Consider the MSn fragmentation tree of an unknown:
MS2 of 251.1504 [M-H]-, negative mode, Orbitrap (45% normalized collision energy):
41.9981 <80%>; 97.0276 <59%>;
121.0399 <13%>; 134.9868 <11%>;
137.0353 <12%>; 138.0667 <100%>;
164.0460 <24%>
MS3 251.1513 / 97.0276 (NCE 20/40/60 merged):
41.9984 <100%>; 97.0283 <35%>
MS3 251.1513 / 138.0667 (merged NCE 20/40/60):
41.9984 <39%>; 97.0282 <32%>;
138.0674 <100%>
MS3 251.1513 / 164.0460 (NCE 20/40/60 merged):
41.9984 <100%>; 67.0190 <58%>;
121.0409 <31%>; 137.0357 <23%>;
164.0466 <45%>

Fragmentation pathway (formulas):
C12H19N4O2-, minus C9H16NO gives C3H3N3O-
C12H19N4O2-, minus C6H11NO gives C6H8N3O-
C12H19N4O2-, minus C5H13N gives C7H6N3O2-
FORMULA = C12H20N4O2
SMILES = CC(C)CCNC(=O)C1CCn2c(n[nH]c2=O)C1
